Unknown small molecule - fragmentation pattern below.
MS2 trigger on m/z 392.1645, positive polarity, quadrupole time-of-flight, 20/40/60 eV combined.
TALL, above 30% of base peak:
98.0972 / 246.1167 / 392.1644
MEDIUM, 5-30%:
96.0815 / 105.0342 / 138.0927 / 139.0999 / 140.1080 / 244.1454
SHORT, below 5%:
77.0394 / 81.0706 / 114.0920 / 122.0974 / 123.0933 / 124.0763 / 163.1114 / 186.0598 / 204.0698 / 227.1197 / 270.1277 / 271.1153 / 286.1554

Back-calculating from [M+H]+, 392.1645 - 1.0073 yields a neutral mass of 391.1572 Da.
Candidates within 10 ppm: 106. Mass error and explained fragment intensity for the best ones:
C18H23FN5O2P -0.3 ppm, 100%
C19H23ClFN5O -0.7 ppm, 100%
C17H19F2N7O2 +1.0 ppm, 100%
C19H25N3O4S +1.7 ppm, 100%
C17H30NO5PS -2.6 ppm, 100%
Spectrum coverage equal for C19H25N3O4S and C17H19F2N7O2. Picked C19H25N3O4S, +1.7 ppm, RDBE 9.
Explaining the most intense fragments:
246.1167 C11H20NO3S+, loss of C8H6N2O
140.1080 C8H14NO+, loss of C11H12N2O3S
139.0999 C8H13NO+, loss of C11H13N2O3S
105.0342 C7H5O+, loss of C12H21N3O3S
98.0972 C6H12N+, loss of C13H14N2O4S
Each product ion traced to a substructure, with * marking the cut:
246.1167 *C1CCCCCN1C(=O)CS(=O)(=O)C(C)C
140.1080 *CC(=O)N1CCCCCC1*
139.0999 *CC(=O)N1CCCCCC1*
98.0972 *C1CCCCCN1*
The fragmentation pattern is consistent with C(=O)(CS(=O)(=O)C(C)C)N1CCCCCC1c1noc(-c2ccccc2)n1, formula C19H25N3O4S.
